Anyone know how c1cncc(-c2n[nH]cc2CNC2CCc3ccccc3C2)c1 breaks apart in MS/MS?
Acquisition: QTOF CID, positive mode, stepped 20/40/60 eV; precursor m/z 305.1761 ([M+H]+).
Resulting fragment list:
89.0387  2% "C7H5+"
90.0464  4% "C7H6+"
91.0545  20% "C7H7+"
103.0549  3% "C8H7+"
104.0504  4%
115.0546  5% "C9H7+"
116.0620  5% "C9H8+"
117.0576  52% "C8H7N+"
129.0699  6% "C10H9+"
130.0658  13% "C9H8N+"
131.0860  16% "C10H11+"
132.0799  15% "C9H10N+"
146.0967  3% "C10H12N+"
158.0716  14% "C9H8N3+"
160.0874  100% "C9H10N3+"
305.1767  82% "C19H21N4+"
CCS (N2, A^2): 167.8
